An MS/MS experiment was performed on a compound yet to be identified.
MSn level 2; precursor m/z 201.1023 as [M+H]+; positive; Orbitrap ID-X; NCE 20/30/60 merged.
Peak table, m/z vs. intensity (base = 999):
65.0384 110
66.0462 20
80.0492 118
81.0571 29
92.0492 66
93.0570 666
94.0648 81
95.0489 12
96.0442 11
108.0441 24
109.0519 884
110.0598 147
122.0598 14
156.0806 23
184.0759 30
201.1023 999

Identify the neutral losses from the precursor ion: H3N (ammonia) to 184.0759. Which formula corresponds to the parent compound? C12H12N2O. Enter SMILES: c1(NCc2ccccn2)ccccc1O.
